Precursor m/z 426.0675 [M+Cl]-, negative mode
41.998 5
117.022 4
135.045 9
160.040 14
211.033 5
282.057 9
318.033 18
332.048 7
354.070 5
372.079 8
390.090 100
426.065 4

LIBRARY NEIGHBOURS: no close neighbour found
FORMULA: C20H19ClFNO4
CLASS: Benzopyrans / 1-benzopyrans
NAME: Tonabersat
SMILES: CC(=O)c1ccc2c(c1)C(NC(=O)c1ccc(F)c(Cl)c1)C(O)C(C)(C)O2
INSTRUMENT: Orbitrap ID-X, MSn scans merged into one pseudo-MS2
COLLISION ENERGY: stepped or merged NCE 15/20/40/60
